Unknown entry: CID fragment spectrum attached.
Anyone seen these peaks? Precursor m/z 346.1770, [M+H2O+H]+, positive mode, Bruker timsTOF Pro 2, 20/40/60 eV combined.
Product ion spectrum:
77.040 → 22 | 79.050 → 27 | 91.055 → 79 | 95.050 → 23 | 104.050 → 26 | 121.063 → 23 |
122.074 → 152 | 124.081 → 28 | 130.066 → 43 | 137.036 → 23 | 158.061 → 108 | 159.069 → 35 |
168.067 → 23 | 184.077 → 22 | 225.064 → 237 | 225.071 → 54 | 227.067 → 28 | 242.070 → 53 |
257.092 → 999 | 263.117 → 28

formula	C16H18FN7
smiles	N#Cc1c(F)cccc1N1CCN(Cc2nnnn2C2CC2)CC1
name	2-{4-[(1-cyclopropyl-1H-1,2,3,4-tetrazol-5-yl)methyl]piperazin-1-yl}-6-fluorobenzonitrile
